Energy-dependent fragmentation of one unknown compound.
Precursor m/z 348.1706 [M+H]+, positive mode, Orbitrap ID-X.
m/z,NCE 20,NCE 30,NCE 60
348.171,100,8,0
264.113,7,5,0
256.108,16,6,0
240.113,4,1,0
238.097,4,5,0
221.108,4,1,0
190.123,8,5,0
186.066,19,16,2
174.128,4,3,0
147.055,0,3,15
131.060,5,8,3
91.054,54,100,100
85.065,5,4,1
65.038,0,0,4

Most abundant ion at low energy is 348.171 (C21H22N3O2+); at high energy it is 91.054 (C7H7+).
FRAGMENTS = 256.108 C14H14N3O2+; 186.066 C10H8N3O+; 91.054 C7H7+
FORMULA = C21H21N3O2
SMILES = O=C(c1nccc2cccnc12)N(Cc1ccccc1)CC1CCCO1
